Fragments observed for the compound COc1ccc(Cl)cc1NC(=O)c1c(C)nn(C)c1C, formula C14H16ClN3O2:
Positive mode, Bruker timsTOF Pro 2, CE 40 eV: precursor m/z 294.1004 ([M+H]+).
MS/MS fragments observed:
>30%: 137.072
5-30%: 262.074 [C13H13ClN3O+] 227.082 [C13H11N2O2+] 168.993 [C7H4ClNO2+] 111.092 [C6H11N2+] 110.085 [C6H10N2+]
<5%: 166.006 [C8H5ClNO+] 109.077 [C6H9N2+] 93.058 [C6H7N+] 70.066
CCS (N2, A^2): 172.3
